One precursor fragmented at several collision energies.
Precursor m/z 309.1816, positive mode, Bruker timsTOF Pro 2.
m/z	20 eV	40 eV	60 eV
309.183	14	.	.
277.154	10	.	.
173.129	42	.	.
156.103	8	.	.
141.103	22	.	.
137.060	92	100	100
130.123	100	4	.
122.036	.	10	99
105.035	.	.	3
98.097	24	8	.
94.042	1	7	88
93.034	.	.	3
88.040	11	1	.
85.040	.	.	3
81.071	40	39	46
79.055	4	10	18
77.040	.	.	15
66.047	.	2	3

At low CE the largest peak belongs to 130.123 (C7H16NO+); by high CE, 137.060 (C8H9O2+) is largest.
Q: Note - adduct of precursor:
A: [M+H]+
Q: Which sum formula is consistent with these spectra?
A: C16H24N2O4
Q: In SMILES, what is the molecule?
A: COCC1(CNC(=O)NCc2ccc(O)c(OC)c2)CCC1
